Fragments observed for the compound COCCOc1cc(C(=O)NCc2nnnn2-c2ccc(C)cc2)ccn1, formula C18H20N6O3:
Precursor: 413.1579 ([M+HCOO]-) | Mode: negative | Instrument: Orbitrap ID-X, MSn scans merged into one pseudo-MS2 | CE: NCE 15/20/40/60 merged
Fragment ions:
**mid** 41.014 42.009 130.053 [C8H6N2-] 147.019 [C7H3N2O2-] 265.084 [C13H9N6O-]
**high** 131.061 [C8H7N2-] 324.134 367.151 [C18H19N6O3-]
